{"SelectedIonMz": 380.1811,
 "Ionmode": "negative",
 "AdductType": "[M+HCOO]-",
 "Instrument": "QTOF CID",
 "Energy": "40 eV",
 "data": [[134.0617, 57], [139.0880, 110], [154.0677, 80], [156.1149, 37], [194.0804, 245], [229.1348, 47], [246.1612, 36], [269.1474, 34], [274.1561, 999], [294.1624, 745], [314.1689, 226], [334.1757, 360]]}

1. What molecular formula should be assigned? C15H24F3N3O2
2. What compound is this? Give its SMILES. C1CCN(CC(N)=O)CC1NC(=O)C1CCCC(C(F)(F)F)C1
3. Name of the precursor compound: N-[1-(carbamoylmethyl)piperidin-3-yl]-3-(trifluoromethyl)cyclohexane-1-carboxamide
